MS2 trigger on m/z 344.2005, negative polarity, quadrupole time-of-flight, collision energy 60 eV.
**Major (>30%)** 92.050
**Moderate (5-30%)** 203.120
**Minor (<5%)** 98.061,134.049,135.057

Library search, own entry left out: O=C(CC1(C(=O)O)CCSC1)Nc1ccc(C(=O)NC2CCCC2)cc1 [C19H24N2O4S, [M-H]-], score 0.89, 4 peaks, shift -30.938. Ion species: [M-H]-. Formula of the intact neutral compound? C19H27N3O3. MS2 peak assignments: 203.120 C12H15N2O-, 92.050 C6H6N-. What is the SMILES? C(=O)(CCCC(=O)NCC)Nc1ccc(C(=O)NC2CCCC2)cc1.
